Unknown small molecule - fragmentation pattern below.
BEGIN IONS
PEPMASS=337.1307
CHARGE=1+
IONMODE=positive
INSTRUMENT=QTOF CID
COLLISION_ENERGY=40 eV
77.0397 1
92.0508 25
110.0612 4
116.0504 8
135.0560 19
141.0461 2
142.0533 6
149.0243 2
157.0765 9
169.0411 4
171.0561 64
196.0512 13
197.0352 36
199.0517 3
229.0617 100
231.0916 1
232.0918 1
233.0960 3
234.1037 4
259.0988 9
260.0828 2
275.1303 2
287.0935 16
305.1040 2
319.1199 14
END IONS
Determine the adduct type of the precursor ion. [M+H]+
Molecular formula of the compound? C18H16N4O3
What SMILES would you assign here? COC(=O)c1cc(C(=O)Nc2cc(C)ccn2)n(-c2ccccc2)n1
Name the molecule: methyl 5-[(4-methylpyridin-2-yl)carbamoyl]-1-phenyl-1H-pyrazole-3-carboxylate
